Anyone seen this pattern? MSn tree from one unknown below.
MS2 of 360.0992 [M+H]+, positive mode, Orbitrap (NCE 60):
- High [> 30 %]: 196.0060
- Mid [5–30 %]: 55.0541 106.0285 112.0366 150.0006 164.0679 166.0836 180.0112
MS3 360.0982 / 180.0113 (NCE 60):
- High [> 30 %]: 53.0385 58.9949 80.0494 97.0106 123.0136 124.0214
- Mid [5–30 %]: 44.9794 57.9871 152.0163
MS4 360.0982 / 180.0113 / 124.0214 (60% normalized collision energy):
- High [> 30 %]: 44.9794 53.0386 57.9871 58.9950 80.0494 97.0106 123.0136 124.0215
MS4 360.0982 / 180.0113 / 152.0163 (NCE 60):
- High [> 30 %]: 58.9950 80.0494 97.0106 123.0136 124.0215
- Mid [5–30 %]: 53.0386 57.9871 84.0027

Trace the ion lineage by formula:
C15H17F3N3O2S+, minus C7H11F3N2 gives C8H6NO2S+, minus C2O2 gives C6H6NS+
C15H17F3N3O2S+, minus C7H11F3N2 gives C8H6NO2S+, minus CO gives C7H6NOS+
Determine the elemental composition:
C15H16F3N3O2S
Elucidated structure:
O=C(NCC1CCN(CC(F)(F)F)C1)c1csc(-c2ccoc2)n1
Compound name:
2-(furan-3-yl)-N-{[1-(2,2,2-trifluoroethyl)pyrrolidin-3-yl]methyl}-1,3-thiazole-4-carboxamide
